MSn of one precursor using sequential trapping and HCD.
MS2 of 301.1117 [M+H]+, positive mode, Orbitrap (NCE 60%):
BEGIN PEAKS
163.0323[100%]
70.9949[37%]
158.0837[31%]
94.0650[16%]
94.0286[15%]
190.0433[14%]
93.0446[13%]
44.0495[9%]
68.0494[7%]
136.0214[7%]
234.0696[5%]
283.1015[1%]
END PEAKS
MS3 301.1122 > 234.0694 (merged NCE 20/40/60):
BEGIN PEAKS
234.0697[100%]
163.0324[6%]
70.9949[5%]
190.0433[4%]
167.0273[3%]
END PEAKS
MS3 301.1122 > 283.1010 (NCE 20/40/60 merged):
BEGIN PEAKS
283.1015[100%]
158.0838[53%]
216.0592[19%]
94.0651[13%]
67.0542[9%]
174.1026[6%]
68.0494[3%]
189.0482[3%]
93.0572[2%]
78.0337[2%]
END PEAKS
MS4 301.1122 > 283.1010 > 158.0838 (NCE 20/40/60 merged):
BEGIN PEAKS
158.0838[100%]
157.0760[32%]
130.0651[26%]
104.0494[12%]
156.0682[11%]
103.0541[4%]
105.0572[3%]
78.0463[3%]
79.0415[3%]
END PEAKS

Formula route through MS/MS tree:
C15H17N4OS+ -(C4H5N)-> C11H12N3OS+
C15H17N4OS+ -(H2O)-> C15H15N4S+
FORMULA	C15H16N4OS
SMILES	O=C(Cc1csc(-n2cccc2)n1)NCCn1cccc1
